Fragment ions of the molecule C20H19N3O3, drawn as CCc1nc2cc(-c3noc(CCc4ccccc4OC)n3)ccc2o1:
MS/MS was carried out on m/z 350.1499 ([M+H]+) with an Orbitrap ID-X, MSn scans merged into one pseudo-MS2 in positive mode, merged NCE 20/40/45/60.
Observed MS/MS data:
65.0385	70	C5H5+
77.0384	8	C6H5+
89.0384	11	C7H5+
91.0541	100	C7H7+
93.0697	9	C7H9+
105.0445	9
105.0697	12	C8H9+
109.0646	14	C7H9O+
121.0647	66	C8H9O+
135.0803	13	C9H11O+
145.0282	14
158.0473	14	C9H6N2O+
173.0584	11	C9H7N3O+
173.0709	52	C10H9N2O+
186.0661	8	C10H8N3O+
188.0707	14	C11H10NO2+
188.0819	53	C10H10N3O+
189.0658	13	C10H9N2O2+
229.0846	41
350.1523	75
